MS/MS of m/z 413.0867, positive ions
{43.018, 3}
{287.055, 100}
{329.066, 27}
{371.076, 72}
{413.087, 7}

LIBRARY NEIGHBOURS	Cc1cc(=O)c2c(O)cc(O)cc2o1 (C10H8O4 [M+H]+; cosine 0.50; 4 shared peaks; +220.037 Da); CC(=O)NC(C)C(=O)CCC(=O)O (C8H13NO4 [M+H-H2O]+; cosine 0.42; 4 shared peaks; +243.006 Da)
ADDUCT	[M+H]+
FORMULA	C21H16O9
FRAGMENTS	371.076 C19H15O8+; 329.066 C17H13O7+
NEUTRAL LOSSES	C2H2O (ketene) to 371.076
CLASS	Phenylpropanoids and polyketides > Flavonoids
SMILES	CC(=O)Oc1ccc(-c2oc3cc(OC(C)=O)cc(O)c3c(=O)c2OC(C)=O)cc1
NAME	3,7,4'-Tri-O-Acetyl Kaempferol
REPORTED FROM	Tetrapanax papyrifer
INSTRUMENT	Orbitrap ID-X
COLLISION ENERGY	merged NCE 15/20/60
